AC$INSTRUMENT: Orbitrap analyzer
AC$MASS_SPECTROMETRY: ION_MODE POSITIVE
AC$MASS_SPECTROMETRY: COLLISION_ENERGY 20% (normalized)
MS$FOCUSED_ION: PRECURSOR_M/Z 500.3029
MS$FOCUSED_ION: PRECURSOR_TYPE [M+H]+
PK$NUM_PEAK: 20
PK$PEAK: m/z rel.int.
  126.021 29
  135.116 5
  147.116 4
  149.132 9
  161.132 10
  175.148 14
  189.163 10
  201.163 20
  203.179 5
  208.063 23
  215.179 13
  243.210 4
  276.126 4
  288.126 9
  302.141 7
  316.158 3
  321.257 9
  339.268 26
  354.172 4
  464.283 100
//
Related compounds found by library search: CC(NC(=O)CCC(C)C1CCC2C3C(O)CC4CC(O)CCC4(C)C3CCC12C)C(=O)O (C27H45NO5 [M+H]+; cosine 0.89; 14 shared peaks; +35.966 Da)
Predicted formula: C26H45NO6S
Major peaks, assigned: 464.283 C26H42NO4S+; 339.268 C24H35O+; 126.021 C2H8NO3S+
Structural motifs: amide; alcohol; sulfonic acid; steroid-type tetracycle
Give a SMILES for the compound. CC(CCC(=O)NCCS(=O)(=O)O)C1CCC2C3C(O)CC4CC(O)CCC4(C)C3CCC12C
